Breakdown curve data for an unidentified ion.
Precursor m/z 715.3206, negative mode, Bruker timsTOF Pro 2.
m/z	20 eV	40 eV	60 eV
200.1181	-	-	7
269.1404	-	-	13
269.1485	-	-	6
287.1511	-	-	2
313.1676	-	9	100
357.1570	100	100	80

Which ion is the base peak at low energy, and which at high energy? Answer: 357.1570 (C18H21N4O4-) and 313.1676 (C17H21N4O2-), respectively.
ADDUCT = [2M-H]-
FRAGMENTS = 357.1570 C18H21N4O4-; 313.1676 C17H21N4O2-; 269.1404 C15H17N4O-
FORMULA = C18H22N4O4
NAME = 4-[6-cyclopropyl-1-(propan-2-yl)-1H-pyrazolo[3,4-b]pyridine-4-carbonyl]morpholine-2-carboxylic acid
SMILES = c1c(C2CC2)nc2c(cnn2C(C)C)c1C(=O)N1CCOC(C(=O)O)C1
